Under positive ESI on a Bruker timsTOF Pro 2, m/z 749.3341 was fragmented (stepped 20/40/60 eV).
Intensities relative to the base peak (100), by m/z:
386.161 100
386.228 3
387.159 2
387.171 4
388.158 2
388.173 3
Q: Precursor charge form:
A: [2M+Na]+
Q: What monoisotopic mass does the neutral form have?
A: 363.1714
Q: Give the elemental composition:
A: C19H26ClN3O2
Q: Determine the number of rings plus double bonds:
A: 8
